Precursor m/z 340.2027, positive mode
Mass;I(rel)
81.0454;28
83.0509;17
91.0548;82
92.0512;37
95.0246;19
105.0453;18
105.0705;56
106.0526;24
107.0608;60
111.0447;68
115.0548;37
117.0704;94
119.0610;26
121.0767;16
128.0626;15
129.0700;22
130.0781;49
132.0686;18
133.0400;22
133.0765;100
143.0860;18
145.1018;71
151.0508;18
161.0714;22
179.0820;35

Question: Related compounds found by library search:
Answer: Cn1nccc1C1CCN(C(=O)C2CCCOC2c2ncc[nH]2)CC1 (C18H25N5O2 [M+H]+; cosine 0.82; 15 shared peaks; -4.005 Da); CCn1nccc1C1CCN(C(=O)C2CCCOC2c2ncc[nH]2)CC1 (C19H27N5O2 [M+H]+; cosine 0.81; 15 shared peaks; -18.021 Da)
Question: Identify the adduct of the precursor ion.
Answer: [M+H]+
Question: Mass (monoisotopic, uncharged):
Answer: 339.1947
Question: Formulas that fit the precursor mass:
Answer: C20H25N3O2 (+2.2 ppm), C14H27F2N3O4 (-4.5 ppm), C17H29N3O2S (-7.7 ppm), C13H30FN5S2 (+8.1 ppm), C18H24F3N3 (+9.4 ppm); 29 CHNOPSFCl formulas within 10 ppm
Question: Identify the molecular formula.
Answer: C20H25N3O2
Question: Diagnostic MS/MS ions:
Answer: 91.0548 = benzyl/tropylium
Question: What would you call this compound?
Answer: 2-[(2R,3R)-2-(1H-imidazol-2-yl)oxane-3-carbonyl]-4,4-dimethyl-1,2,3,4-tetrahydroisoquinoline
Question: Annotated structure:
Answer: CC1(C)CN(C(=O)C2CCCOC2c2ncc[nH]2)Cc2ccccc21
Question: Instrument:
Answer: Bruker timsTOF Pro 2
Question: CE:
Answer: 60 eV
Question: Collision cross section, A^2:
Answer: 182.2
